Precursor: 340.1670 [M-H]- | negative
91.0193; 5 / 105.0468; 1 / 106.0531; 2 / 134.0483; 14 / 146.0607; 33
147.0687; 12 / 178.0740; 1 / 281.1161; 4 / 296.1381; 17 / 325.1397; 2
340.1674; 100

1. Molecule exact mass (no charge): 341.1739
2. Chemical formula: C19H23N3O3
3. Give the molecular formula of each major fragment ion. 296.1381 C17H18N3O2-, 147.0687 C9H9NO-, 146.0607 C9H8NO-, 134.0483 C7H6N2O-, 91.0193 C6H3O-
4. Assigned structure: COc1ccc2c(c1)CCCN2C(=O)c1n[nH]c2c1CC(C)OC2C
5. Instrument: Bruker timsTOF Pro 2
6. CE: stepped 20/40/60 eV
7. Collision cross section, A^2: 191.4
